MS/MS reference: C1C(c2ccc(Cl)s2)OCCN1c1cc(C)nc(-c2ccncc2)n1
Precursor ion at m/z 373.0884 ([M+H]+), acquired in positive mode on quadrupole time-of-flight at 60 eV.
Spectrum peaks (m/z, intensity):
n	peak_mz	Rel. Int.	assignment
1	105.0451	40	C6H5N2+
2	131.0606	12	C8H7N2+
3	159.0797	9
4	170.0712	8	C10H8N3+
5	171.0790	8
6	172.0870	15	C10H10N3+
7	199.0985	100	C11H11N4+
8	213.1135	6	C12H13N4+
Ion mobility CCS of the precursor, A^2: 193.8
